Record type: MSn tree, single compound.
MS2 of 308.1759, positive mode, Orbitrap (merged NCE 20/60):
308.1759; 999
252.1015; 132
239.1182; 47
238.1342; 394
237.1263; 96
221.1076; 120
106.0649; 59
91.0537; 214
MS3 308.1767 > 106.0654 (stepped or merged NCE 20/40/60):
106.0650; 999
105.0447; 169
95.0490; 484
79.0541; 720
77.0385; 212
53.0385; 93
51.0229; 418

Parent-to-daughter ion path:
C19H22N3O+ -(C12H14N2O)-> C7H8N+
{"adduct": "[M+H]+", "formula": "C19H21N3O", "smiles": "CCCC(=O)Nc1cc(-c2nc3ccc(C)cc3[nH]2)ccc1C", "name": "N-[2-METHYL-5-(6-METHYL-1H-1,3-BENZODIAZOL-2-YL)PHENYL]BUTANAMIDE"}
